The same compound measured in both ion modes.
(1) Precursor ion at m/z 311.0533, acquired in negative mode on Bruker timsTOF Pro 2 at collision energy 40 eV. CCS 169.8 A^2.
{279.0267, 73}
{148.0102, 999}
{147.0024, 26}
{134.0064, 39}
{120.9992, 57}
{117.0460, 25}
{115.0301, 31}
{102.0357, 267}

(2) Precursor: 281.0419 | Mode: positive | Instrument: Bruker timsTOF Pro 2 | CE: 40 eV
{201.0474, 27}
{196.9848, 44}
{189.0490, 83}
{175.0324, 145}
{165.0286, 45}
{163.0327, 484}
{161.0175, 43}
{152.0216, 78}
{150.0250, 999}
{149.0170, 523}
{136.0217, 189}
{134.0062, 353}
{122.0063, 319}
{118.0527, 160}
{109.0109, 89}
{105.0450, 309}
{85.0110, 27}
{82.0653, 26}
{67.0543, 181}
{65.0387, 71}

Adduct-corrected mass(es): 312.0606 from 311.0533 as [M-H]-, 312.0608 from 281.0419 as [M+H-CH3OH]+.
formula: C13H16N2O3S2
fragments: from the [M-H]- precursor, 279.0267 C12H11N2O2S2-; 148.0102 C7H4N2S-; 134.0064 C7H4NS-
smiles: COC(CS(=O)(=O)Nc1nsc2ccccc12)C1CC1
